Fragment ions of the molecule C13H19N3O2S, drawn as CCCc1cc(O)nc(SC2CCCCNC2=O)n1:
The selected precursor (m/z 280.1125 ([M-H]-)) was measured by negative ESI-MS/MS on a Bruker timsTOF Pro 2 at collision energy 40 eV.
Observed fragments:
169.045  100% [C7H9N2OS-]
137.072  23% [C7H9N2O-]
153.068  20%
203.120  14%
135.056  11% [C7H7N2O-]
182.054  6% [C8H10N2OS-]
182.050  4%
